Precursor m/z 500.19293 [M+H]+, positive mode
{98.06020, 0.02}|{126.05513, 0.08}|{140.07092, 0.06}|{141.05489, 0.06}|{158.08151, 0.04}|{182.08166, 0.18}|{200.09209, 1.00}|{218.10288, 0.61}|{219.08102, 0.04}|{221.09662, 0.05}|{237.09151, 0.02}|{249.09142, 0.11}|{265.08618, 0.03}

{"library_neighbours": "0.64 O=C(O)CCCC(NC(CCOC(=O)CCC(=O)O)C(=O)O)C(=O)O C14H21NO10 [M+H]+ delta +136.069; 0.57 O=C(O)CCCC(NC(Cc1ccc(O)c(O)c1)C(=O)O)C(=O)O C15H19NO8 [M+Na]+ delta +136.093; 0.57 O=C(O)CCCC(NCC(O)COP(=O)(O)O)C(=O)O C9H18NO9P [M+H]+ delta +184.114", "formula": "C26H29NO9", "rdbe": "13", "smiles": "C1(OC2OC(=O)C(C(O)c3ccccc3)=C2c2ccccc2)OC(COC)C(O)C(O)C1NC(C)=O", "instrument": "Orbitrap ID-X", "collision_energy": "20% (normalized)"}
